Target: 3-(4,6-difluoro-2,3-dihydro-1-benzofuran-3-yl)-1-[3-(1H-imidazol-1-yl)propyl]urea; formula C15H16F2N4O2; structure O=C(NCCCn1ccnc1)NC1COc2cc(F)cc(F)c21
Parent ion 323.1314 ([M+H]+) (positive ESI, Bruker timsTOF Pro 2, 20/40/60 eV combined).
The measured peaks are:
Product m/z	Relative	assignment
73.040	92	C2H5N2O+
101.071	999	C4H9N2O+
127.036	258	C7H5F2+
155.031	82	C8H5F2O+
169.109	43	C7H13N4O+
255.094	166	C12H13F2N2O2+
323.132	338	C15H17F2N4O2+
